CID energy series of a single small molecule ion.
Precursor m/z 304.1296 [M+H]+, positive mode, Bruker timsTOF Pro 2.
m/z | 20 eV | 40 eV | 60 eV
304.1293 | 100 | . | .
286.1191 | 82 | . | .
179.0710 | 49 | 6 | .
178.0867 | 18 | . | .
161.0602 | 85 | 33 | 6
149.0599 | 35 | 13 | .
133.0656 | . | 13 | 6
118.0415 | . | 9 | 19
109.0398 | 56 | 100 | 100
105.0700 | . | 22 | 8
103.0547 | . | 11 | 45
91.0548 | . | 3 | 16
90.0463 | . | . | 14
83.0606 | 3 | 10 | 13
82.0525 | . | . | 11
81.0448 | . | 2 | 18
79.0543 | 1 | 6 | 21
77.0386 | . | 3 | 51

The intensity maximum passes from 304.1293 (C15H18N3O4+) at low energy to 109.0398 (C5H5N2O+) at high energy.
Question: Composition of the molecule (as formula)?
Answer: C15H17N3O4
Question: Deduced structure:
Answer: COc1cc(C(=O)O)ccc1CCNC(=O)c1ccnn1C
Question: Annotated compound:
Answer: 3-methoxy-4-{2-[(1-methyl-1H-pyrazol-5-yl)formamido]ethyl}benzoic acid
